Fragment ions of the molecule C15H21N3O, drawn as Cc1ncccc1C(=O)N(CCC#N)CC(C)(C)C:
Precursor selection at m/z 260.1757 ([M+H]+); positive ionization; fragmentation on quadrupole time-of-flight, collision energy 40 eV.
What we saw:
strong (>30%): 92.0499 93.0576 120.0449
medium (5-30%): 122.0606 190.0981
weak (<5%): 65.0392 137.0721 149.0719 260.1766
Ion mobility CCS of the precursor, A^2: 163.0
